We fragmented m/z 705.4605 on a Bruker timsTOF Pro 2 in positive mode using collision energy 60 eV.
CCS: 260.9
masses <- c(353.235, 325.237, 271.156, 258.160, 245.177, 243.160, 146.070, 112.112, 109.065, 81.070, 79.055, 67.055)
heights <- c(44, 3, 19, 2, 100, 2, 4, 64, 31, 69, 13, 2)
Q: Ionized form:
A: [2M+H]+
Q: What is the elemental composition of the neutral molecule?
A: C21H28N4O
Q: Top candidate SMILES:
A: CN(CCC1CCN(C(=O)C2CC2C2CC2)CC1)c1ccc(C#N)nc1
